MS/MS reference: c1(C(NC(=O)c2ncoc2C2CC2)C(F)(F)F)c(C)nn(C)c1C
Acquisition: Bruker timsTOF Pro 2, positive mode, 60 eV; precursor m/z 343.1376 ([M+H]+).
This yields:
Product m/z|Abund|annotation
80.0499|4.8|C5H6N+
83.0297|2.8|
89.0203|4.2|
103.0361|3.0|
108.0448|3.7|C6H6NO+
109.0265|6.1|
109.0765|3.2|C6H9N2+
111.0922|4.8|C6H11N2+
130.0470|2.5|
136.0400|2.5|C7H6NO2+
136.0876|2.0|
141.0825|100.0|
150.0537|2.3|
171.0732|5.6|C8H9F2N2+
191.0795|70.2|C8H10F3N2+
CCS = 179.2
